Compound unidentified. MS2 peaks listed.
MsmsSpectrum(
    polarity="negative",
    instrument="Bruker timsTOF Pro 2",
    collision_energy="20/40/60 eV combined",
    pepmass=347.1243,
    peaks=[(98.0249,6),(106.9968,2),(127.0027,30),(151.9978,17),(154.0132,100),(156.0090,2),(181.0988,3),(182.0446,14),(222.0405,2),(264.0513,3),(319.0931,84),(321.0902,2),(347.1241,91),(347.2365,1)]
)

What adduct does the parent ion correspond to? [M-H]-. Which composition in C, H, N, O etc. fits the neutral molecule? C18H21FN2O2S. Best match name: 1-(cyclopropylmethyl)-N-(8-fluoro-3,4-dihydro-2H-1-benzothiopyran-4-yl)-5-oxopyrrolidine-3-carboxamide. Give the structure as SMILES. O=C(NC1CCSc2c(F)cccc21)C1CC(=O)N(CC2CC2)C1.
